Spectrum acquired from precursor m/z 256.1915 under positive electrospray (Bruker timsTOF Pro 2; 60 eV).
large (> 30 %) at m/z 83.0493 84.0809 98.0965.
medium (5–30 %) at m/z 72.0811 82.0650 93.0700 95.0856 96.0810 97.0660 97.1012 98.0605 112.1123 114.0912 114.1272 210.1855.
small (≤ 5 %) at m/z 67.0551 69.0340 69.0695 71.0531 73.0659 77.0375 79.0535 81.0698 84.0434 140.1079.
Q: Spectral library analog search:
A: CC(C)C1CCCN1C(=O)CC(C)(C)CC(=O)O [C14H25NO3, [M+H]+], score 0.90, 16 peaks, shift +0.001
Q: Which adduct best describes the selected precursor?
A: [M+H]+
Q: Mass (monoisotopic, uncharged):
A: 255.1834
Q: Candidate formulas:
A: C14H25NO3 (+3.1 ppm), C12H22FN5 (-6.7 ppm), C7H22FN7O2 (+9.1 ppm)
Q: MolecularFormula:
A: C14H25NO3
Q: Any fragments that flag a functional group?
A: 84.0809 = tetrahydropyridinium (piperidine type)
Q: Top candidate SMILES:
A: CC1CCCN(C(=O)CC(C)(C)CC(=O)O)C1C
